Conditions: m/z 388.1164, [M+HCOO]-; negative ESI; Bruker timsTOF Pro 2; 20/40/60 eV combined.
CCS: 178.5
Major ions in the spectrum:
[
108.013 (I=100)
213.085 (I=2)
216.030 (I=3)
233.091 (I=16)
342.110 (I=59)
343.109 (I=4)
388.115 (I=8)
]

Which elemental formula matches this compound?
C12H20F3N3O3S
Elucidated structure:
S(=O)(=O)(C1CN(C(=O)NC2CCC2)CC1C(F)(F)F)N(C)C
